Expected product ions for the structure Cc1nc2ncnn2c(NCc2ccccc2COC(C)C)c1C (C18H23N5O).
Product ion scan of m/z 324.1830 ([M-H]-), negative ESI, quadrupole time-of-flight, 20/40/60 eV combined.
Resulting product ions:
large, >30%: 162.0787 [C7H8N5-]; 324.1840 [C18H22N5O-]. medium, 5-30%: 83.0365; 119.0365. small, <5%: 107.0365; 120.0572.
CCS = 182.5
